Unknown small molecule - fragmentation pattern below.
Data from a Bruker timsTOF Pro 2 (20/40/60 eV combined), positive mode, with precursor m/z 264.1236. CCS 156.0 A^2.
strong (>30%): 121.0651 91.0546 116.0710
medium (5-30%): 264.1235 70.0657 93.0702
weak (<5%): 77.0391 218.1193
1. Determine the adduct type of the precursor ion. [M+H]+
2. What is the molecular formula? C14H17NO4
3. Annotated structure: COc1ccccc1CC(=O)N1CCCC1C(=O)O
